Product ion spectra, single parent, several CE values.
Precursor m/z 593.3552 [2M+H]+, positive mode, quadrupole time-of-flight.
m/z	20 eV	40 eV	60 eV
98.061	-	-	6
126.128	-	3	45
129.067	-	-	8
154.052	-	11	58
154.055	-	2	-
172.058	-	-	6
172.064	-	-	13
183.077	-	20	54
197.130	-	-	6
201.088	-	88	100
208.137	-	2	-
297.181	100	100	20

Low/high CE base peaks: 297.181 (C15H25N2O4+) / 201.088 (C8H13N2O4+).
Major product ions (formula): 297.181 C15H25N2O4+; 201.088 C8H13N2O4+; 183.077 C8H11N2O3+; 172.064 C10H8N2O+; 126.128 C8H16N+. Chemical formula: C15H24N2O4. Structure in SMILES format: O=C(O)CCNC(=O)C1CC(=O)N(C2CCCCCC2)C1.
